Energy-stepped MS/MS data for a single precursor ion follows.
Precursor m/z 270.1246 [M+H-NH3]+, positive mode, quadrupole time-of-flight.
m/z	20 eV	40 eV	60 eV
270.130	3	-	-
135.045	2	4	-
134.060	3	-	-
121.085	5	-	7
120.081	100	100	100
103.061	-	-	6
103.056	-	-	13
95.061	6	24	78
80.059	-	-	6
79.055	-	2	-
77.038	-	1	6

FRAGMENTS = 120.081 C8H10N+; 103.056 C8H7+; 95.061 C5H7N2+
FORMULA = C15H18N4O2
SMILES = Cn1cc(CC(=O)NC(C)(C(N)=O)c2ccccc2)cn1
NAME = 2-[2-(1-methyl-1H-pyrazol-4-yl)acetamido]-2-phenylpropanamide
